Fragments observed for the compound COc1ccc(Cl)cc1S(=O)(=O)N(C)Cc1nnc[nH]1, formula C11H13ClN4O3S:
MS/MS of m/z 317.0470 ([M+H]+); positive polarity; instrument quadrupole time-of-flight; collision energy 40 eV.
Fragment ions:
111.0003 : 100 C6H4Cl+, 82.0410 : 64 C3H4N3+, 113.0159 : 51 C6H6Cl+, 77.0397 : 49 C6H5+, 83.0488 : 28, 204.9727 : 28 C7H6ClO3S+, 157.0058 : 21, 111.0674 : 14 C4H7N4+
